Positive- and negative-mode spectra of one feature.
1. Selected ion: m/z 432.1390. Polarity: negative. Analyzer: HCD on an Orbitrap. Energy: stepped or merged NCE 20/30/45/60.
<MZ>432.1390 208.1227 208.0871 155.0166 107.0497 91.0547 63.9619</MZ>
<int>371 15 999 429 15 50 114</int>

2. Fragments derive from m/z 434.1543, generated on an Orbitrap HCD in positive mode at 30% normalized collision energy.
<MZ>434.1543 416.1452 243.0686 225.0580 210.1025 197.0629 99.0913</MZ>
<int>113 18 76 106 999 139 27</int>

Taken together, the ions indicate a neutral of 433.1463 from 432.1390 as [M-H]-; 433.1470 from 434.1543 as [M+H]+.
Formula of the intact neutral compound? C24H23N3O3S
Fragment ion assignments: from the [M-H]- precursor, 208.0871 C13H10N3-, 155.0166 C7H7O2S-, 91.0547 C7H7-, 63.9619 O2S-
Predicted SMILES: Cc1ccc(S(=O)(=O)CCCC(=O)Nc2ccccc2-c2nc3ccccc3[nH]2)cc1
